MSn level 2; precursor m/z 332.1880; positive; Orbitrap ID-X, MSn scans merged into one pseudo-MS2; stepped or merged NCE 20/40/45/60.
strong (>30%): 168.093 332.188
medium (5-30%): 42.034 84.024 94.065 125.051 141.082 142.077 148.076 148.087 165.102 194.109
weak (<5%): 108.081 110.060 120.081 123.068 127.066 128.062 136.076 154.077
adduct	[M+H]+
formula	C17H22FN5O
precursor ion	C17H23FN5O+
groups	tertiary amine; pyridine; piperazine; pyrimidine; aryl fluoride
smiles	c1(N2CCN(Cc3ccn(C)c(=O)c3)CC2)nc(C)nc(C)c1F
